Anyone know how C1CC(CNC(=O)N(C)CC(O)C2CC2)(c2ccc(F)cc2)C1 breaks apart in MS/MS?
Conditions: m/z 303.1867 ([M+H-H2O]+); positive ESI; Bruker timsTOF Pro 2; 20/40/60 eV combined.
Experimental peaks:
67.0542	4	C5H7+
68.0497	10	C4H6N+
82.0657	4	C5H8N+
83.0296	4
83.0733	9	C5H9N+
98.0967	100	C6H12N+
109.0453	40	C7H6F+
141.1035	6	C7H13N2O+
303.1868	60	C18H24FN2O+
CCS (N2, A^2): 170.2
